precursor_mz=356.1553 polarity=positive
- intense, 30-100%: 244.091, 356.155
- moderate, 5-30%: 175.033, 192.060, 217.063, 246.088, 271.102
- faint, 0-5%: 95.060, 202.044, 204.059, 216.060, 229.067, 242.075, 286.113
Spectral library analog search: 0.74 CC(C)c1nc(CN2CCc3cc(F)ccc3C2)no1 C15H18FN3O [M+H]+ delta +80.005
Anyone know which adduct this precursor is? [M+H]+
Q: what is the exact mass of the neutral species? 355.1467
What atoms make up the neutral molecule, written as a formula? C18H21N5OS
What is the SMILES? CC(C)c1nc(C2CCCN2c2ncnc3sc4c(c23)CCC4)no1
Instrument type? Bruker timsTOF Pro 2
CE: 40 eV
CCS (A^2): 185.6
